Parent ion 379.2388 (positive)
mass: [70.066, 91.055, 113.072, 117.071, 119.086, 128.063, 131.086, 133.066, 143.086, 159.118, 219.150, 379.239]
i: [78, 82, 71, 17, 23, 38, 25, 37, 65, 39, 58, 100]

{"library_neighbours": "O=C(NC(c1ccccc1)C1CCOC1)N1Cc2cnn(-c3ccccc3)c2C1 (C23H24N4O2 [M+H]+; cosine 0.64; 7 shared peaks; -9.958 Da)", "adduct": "[M+H]+", "neutral_mass": "378.2307", "formula": "C24H30N2O2", "fragments": "219.150 C13H19N2O+; 143.086 C11H11+; 113.072 C5H9N2O+; 91.055 C7H7+; 70.066 C4H8N+", "rdbe": "11", "smiles": "Cc1cccc(C)c1C1CCCN1C(=O)NC(c1ccccc1)C1CCOC1", "instrument": "Bruker timsTOF Pro 2", "collision_energy": "20/40/60 eV combined", "ccs": "184.1"}
